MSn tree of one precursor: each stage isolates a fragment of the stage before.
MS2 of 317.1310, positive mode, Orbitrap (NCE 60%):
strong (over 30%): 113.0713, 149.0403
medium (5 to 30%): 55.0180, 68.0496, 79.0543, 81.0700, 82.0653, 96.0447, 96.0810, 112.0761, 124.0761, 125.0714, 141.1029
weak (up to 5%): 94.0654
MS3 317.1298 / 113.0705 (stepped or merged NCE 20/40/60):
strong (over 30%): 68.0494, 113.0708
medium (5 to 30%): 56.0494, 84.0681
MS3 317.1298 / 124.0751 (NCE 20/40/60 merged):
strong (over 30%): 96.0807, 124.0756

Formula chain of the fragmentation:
C17H18FN2O3+, minus C12H9FO2 gives C5H9N2O+
C17H18FN2O3+, minus C10H8FNO2 gives C7H10NO+
ADDUCT	[M+H]+
FORMULA	C17H17FN2O3
SMILES	O=C1CC2(CCN(C(=O)Cc3coc4cc(F)ccc34)C2)CN1
